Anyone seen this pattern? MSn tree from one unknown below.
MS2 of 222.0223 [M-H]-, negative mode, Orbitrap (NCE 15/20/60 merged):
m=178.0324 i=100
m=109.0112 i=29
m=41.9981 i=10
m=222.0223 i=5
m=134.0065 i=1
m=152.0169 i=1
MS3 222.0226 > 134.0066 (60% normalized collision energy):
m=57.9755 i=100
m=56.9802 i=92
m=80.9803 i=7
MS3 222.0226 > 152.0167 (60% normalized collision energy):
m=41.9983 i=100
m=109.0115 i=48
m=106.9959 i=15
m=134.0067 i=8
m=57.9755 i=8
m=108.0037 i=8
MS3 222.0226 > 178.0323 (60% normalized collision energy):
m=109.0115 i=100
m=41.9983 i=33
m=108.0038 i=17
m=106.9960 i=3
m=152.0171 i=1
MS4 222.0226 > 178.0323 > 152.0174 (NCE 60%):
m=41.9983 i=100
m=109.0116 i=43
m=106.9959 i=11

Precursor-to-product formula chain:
C10H8NO3S- -(C3H4O3)-> C7H4NS-
C10H8NO3S- -(C3H2O2)-> C7H6NOS-
C10H8NO3S- -(CO2)-> C9H8NOS- -(C2H2)-> C7H6NOS-
formula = C10H9NO3S
smiles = CC(C(=O)O)n1sc2ccccc2c1=O
